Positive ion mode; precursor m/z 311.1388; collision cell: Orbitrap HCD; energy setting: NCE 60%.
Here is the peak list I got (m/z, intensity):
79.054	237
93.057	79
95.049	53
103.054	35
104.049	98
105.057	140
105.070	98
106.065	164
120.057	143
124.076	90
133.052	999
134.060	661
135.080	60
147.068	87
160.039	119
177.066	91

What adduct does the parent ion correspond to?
[M+H]+
Give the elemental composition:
C18H18N2O3
Best-matching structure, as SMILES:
COc1ccc(CCNC(=O)c2cc3nc(C)ccc3o2)cc1
